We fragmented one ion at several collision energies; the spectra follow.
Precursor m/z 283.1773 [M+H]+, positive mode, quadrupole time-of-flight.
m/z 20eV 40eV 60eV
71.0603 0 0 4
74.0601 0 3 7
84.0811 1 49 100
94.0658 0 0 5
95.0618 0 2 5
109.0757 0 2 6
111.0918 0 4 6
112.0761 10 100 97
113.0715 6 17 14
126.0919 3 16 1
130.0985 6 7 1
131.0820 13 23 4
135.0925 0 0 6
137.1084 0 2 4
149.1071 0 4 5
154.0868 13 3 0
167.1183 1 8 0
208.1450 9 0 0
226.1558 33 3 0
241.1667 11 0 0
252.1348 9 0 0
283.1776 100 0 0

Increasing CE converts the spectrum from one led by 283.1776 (C13H23N4O3+) to one led by 84.0811 (C5H10N+).
fragments	241.1667 C11H21N4O2+; 226.1558 C11H20N3O2+; 154.0868 C8H12NO2+; 126.0919 C7H12NO+; 113.0715 C5H9N2O+; 112.0761 C6H10NO+; 84.0811 C5H10N+
formula	C13H22N4O3
smiles	CNC(=O)NC1CN(C(=O)C2CCCN(C(C)=O)C2)C1
name	1-[1-(1-acetylpiperidine-3-carbonyl)azetidin-3-yl]-3-methylurea
